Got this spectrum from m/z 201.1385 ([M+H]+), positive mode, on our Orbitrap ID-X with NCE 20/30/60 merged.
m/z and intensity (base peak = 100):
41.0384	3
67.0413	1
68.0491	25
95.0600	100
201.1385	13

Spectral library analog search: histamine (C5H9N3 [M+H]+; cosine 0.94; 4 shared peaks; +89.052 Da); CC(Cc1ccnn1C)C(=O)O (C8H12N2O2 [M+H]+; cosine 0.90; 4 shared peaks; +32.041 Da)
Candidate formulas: C13H16N2 (-0.6 ppm)
Give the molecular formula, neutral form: C13H16N2
Can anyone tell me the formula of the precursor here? C13H17N2+
Class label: Xylenes
In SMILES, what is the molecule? Cc1cccc(C(C)c2cnc[nH]2)c1C
